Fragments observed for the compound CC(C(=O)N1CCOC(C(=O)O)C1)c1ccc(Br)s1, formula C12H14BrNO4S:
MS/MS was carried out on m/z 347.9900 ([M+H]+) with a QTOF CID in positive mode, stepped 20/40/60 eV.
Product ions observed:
m/z  Abund  ion
84.0045  2  C4H4S+
86.0607  17  C4H8NO+
109.0114  5  C6H5S+
110.0192  56  C6H6S+
132.0657  20  C5H10NO3+
188.9374  100  C6H6BrS+
301.9838  8  C11H13BrNO2S+
347.9903  14  C12H15BrNO4S+
Collision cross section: 166.5
